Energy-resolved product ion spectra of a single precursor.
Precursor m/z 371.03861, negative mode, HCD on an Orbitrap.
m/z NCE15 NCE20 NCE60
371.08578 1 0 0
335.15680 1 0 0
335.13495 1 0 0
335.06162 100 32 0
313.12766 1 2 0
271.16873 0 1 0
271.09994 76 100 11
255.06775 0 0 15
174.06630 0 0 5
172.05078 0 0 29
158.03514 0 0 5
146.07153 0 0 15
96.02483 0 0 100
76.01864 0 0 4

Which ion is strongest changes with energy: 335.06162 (C14H12FN4O3S-) at the low end, 96.02483 (C5H3FN-) at the high end.
ADDUCT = [M+Cl]-
FRAGMENTS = 335.06162 C14H12FN4O3S-; 271.09994 C14H12FN4O-; 255.06775 C13H8FN4O-; 96.02483 C5H3FN-
FORMULA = C14H13FN4O3S
SMILES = CN1c2ccc(NC(=O)c3cncc(F)c3)cc2N(C)S1(=O)=O
